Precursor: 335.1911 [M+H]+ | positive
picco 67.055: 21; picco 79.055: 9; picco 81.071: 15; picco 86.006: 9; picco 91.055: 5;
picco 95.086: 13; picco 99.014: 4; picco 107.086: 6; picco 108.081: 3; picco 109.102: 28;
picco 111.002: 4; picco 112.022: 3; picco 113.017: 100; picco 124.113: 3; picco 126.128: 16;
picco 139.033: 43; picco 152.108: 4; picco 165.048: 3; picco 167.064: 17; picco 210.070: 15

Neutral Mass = 334.1827
Formula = C17H26N4OS
Name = (3aR,7aS)-N-[1-(1,3-thiazol-2-yl)piperidin-4-yl]-octahydro-1H-isoindole-2-carboxamide
Smiles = O=C(NC1CCN(c2nccs2)CC1)N1CC2CCCCC2C1
Instrument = Bruker timsTOF Pro 2
Collision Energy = 60 eV
